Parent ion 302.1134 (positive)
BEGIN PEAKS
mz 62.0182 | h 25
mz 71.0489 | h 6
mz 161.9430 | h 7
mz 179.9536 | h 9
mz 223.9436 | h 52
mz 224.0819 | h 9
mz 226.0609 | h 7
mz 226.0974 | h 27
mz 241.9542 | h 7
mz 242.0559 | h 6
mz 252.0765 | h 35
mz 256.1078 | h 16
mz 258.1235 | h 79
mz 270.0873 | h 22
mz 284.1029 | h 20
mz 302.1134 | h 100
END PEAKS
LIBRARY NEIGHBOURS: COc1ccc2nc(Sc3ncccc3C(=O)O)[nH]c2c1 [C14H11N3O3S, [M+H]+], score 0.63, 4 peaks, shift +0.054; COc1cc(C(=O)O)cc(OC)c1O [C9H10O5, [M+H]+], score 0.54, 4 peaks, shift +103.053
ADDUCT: [M+H]+
NEUTRAL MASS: 301.1063
FORMULA: C15H15N3O4
PRECURSOR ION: C15H16N3O4+
SMILES: COCCCn1c(C(=O)O)cc2c(=O)n3ccccc3nc21
INSTRUMENT: Orbitrap ID-X
COLLISION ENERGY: 20% (normalized)
